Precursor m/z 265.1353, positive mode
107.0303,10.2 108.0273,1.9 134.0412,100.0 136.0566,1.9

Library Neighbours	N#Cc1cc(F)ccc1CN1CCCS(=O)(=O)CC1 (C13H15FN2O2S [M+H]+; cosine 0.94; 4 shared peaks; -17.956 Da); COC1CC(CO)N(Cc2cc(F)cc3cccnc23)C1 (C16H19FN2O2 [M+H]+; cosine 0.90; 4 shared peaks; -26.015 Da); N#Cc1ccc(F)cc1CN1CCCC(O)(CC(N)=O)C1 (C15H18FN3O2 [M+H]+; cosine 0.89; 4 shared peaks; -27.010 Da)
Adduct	[M+H]+
Formula	C14H17FN2O2
Fragments	134.0412 C8H5FN+, 107.0303 C7H4F+
Smiles	CN(Cc1ccc(F)c(C#N)c1)C1(CO)CCOC1
Instrument	Bruker timsTOF Pro 2
Collision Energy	40 eV
Ccs	164.0
